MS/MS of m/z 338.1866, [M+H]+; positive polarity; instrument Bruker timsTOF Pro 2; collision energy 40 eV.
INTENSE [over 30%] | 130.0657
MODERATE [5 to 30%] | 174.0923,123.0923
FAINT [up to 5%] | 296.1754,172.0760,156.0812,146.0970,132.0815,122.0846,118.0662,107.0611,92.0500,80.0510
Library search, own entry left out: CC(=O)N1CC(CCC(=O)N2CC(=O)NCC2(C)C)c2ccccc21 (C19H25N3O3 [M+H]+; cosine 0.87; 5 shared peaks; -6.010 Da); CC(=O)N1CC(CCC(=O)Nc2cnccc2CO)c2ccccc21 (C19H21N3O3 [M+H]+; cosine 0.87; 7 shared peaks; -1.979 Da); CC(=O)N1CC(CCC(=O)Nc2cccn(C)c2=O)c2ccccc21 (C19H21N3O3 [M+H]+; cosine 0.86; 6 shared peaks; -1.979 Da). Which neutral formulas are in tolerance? C20H23N3O2 (+0.9 ppm), C16H19N9 (+8.8 ppm), C8H20F5N9 (+9.3 ppm); 30 CHNOPSFCl formulas within 10 ppm. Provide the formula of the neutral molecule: C20H23N3O2. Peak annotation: 174.0923 C11H12NO+; 132.0815 C9H10N+; 130.0657 C9H8N+; 123.0923 C7H11N2+; 92.0500 C6H6N+. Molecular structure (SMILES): CC(=O)N1CC(CCC(=O)N(C)Cc2ccncc2)c2ccccc21.
